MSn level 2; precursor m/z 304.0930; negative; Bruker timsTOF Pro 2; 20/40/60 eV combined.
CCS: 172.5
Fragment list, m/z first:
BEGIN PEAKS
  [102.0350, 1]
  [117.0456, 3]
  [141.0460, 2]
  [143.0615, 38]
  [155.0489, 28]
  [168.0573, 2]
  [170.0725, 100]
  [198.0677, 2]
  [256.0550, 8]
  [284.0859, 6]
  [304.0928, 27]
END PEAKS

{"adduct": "[M-H]-", "formula": "C15H16FN3OS", "neutral_losses": "FH (hydrogen fluoride) to 284.0859", "groups": "amide, thioether, benzene ring, pyrazole, aryl fluoride", "name": "N-[1-(2-fluorophenyl)-3-methyl-1H-pyrazol-5-yl]thiolane-2-carboxamide", "smiles": "Cc1cc(NC(=O)C2CCCS2)n(-c2ccccc2F)n1"}
